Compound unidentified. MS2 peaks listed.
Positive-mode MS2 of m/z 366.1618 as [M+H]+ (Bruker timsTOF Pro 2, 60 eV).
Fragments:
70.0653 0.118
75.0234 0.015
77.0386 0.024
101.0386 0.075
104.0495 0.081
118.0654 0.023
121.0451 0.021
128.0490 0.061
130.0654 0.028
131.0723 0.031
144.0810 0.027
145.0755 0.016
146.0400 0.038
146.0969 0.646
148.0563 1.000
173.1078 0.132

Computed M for [M+H]+: 366.1618 - 1.0073 = 365.1545
formula_candidates=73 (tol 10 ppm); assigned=C21H20FN3O2; error=+1.6 ppm; rdbe=13
Major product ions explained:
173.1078 C11H13N2+, loss of C10H8FNO2
148.0563 C9H7FN+, loss of C12H14N2O2
146.0969 C10H12N+, loss of C11H9FN2O2
128.0490 C9H6N+, loss of C12H15FN2O2
104.0495 C7H6N+, loss of C14H15FN2O2
101.0386 C8H5+, loss of C13H16FN3O2
70.0653 C4H8N+, loss of C17H13FN2O2
For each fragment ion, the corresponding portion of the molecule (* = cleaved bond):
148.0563 *Cc1c[nH]c2ccc(F)cc12
128.0490 *Cc1c[nH]c2ccc(*)cc12
104.0495 *CN(*)c1ccccc1
Note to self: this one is O=C(Cc1c[nH]c2ccc(F)cc12)NC1CCCN(c2ccccc2)C1=O, C21H20FN3O2.
